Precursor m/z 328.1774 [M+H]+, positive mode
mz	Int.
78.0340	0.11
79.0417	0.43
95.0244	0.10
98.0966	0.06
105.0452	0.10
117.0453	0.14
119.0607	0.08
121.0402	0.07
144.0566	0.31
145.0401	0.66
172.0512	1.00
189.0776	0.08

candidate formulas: C14H22FN5O3 (-1.7 ppm), C17H21N5O2 (+1.8 ppm), C13H26FNO7 (+2.4 ppm); 30 CHNOPSFCl formulas within 10 ppm
formula: C17H21N5O2
smiles: C(C)(=O)N1CCC(NC(=O)c2cnn(-c3ccncc3)c2)CC1C
instrument: Bruker timsTOF Pro 2
collision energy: 60 eV
ccs: 182.1
